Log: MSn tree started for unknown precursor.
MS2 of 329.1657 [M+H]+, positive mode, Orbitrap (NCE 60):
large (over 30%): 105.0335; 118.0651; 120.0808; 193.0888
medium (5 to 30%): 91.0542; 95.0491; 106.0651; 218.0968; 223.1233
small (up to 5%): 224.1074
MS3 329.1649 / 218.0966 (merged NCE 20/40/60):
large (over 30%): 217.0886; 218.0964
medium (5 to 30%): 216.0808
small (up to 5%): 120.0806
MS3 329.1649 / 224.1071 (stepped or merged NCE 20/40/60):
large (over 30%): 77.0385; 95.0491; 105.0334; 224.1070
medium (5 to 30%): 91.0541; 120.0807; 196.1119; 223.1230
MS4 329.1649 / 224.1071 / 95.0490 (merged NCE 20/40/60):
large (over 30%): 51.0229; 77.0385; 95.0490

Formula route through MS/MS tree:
C22H21N2O+, minus C6H9NO gives C16H12N+
C22H21N2O+, minus C7H7N gives C15H14NO+
{"formula": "C22H20N2O", "smiles": "O=C(c1ccccc1)C1N(c2ccccc2)CCN1c1ccccc1"}
